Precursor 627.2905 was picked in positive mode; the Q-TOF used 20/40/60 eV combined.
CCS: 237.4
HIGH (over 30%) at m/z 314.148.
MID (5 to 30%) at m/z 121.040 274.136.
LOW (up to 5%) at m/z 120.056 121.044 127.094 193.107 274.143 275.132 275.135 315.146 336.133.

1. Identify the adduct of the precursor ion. [2M+H]+
2. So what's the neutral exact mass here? 313.1402
3. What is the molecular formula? C15H18F3N3O
4. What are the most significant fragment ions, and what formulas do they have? 314.148 C15H19F3N3O+; 121.040 C6H5N2O+
5. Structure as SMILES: Cc1ccc(C(=O)N2CCC(C(F)(F)F)C3(CCC3)C2)nn1
